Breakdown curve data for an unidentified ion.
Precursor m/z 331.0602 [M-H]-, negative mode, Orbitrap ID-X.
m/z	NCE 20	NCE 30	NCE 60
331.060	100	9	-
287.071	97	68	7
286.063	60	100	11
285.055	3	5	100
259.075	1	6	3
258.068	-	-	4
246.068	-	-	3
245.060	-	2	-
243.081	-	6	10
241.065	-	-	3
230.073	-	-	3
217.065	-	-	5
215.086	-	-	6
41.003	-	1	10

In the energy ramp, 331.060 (C20H11O5-) starts as the base peak and 285.055 (C19H9O3-) ends as it.
Peak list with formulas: 287.071 C19H11O3-, 286.063 C19H10O3-, 285.055 C19H9O3-, 243.081 C18H11O-
Predicted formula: C20H12O5
Which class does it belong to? Benzopyrans / 1-benzopyrans
Common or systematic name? fluorescein
Translate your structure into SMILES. O=C1OC2(c3ccc(O)cc3Oc3cc(O)ccc32)c2ccccc21
